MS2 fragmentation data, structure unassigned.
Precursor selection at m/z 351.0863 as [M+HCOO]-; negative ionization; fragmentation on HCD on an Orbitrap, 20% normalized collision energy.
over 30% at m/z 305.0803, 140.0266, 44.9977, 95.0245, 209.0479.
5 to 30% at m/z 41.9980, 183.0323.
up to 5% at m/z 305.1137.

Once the [M+HCOO]- adduct is accounted for, M = 351.0863 - 44.9982 = 306.0881 Da.
Only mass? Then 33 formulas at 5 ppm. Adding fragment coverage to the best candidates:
C13H15N4O3P -0.3 ppm, 100%
C14H15ClN4O2 -0.8 ppm, 100%
C12H11FN6O3 +1.4 ppm, 100%
C10H13F3N6S +2.1 ppm, 100%
The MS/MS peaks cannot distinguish C14H15ClN4O2 from C13H15N4O3P. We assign C14H15ClN4O2 (-0.8 ppm error, RDBE 9).
Working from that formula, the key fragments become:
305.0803 C14H14ClN4O2-, loss of formic acid from the adduct (CH2O2)
209.0479 C10H10ClN2O-, loss of C5H6N2O3
183.0323 C8H8ClN2O-, loss of C7H8N2O3
140.0266 C7H7ClN-, loss of C8H9N3O4
95.0245 C4H3N2O-, loss of C11H13ClN2O3
41.9980 CNO-, loss of C14H16ClN3O3; cyanate
All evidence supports C14H15ClN4O2 with the connectivity Cc1c(Cl)cccc1NC(=O)NCCn1ncccc1=O.
